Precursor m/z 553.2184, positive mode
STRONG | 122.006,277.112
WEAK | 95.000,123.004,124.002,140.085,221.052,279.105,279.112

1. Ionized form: [2M+H]+
2. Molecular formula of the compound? C13H16N4OS
3. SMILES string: CC(C)(C)Cc1nnc(NCc2cc(C#N)cs2)o1
4. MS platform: Bruker timsTOF Pro 2
5. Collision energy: 20/40/60 eV combined
6. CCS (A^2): 233.2
